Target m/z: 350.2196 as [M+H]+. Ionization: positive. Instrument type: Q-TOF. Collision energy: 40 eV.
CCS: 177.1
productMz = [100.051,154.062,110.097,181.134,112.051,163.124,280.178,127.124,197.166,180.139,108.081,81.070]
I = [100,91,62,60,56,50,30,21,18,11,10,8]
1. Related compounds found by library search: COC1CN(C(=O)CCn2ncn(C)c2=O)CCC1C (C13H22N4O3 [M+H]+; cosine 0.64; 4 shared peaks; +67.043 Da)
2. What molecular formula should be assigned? C17H27N5O3
3. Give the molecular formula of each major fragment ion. 181.134 C10H17N2O+; 154.062 C6H8N3O2+; 112.051 C4H6N3O+; 110.097 C7H12N+; 100.051 C3H6N3O+
4. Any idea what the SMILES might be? n1cn(C)c(=O)n1CCC(=O)NC1CCC2CN(C(=O)CCC)CC21
